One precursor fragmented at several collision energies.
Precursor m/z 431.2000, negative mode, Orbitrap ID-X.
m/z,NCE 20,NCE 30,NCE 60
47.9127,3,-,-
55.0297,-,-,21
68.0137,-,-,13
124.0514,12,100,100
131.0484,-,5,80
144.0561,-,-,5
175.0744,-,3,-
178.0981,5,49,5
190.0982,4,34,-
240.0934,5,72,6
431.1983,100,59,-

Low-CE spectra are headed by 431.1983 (C24H24FN6O-); high-CE spectra are headed by 124.0514 (C5H6N3O-).
Q: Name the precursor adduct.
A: [M-H]-
Q: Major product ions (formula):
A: 240.0934 C14H11FN3-; 190.0982 C10H12N3O-; 178.0981 C9H12N3O-; 124.0514 C5H6N3O-
Q: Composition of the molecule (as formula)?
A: C24H25FN6O
Q: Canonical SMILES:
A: n1ccc(=O)[nH]c1N(C)C1CCN(c2nc3ccccc3n2Cc2ccc(F)cc2)CC1
Q: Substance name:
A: Mizolastine
